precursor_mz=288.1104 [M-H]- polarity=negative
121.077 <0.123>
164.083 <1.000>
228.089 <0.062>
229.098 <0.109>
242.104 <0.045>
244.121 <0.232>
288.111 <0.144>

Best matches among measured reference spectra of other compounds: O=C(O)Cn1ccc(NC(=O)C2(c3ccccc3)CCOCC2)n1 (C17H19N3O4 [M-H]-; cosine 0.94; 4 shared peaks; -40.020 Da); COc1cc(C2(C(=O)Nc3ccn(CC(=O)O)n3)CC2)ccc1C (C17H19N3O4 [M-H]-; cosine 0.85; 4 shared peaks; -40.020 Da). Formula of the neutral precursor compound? C13H15N5O3. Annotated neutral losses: CO2 (carbon dioxide) to 244.121, CH2O2 (formic acid (or H2O + CO)) to 242.104, C2H4O2 (acetic acid) to 228.089. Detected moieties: carboxylic acid; amide; pyrazole. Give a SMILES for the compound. Cn1nc(C(=O)Nc2ccn(CC(=O)O)n2)cc1C1CC1. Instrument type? Bruker timsTOF Pro 2. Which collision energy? 20 eV. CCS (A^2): 181.2.
